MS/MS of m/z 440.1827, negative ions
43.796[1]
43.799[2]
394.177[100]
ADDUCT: [M+HCOO]-
NEUTRAL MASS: 395.1845
CANDIDATE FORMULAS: C22H25N3O4 (0.0 ppm), C22H31ClFNS (-1.2 ppm), C11H28ClF2N7O4 (-3.6 ppm); 43 CHNOPSFCl formulas within 5 ppm
FORMULA: C22H25N3O4
FRAGMENTS: 394.177 C22H24N3O4-
NEUTRAL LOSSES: CH2O2 (formic acid from the adduct) to 394.177
GROUPS: amide; benzene ring; pyridine
SMILES: CCOC1CC(NC(=O)c2cccc(NC(=O)c3cccnc3)c2)C12CCCO2
INSTRUMENT: Orbitrap ID-X
COLLISION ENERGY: NCE 20
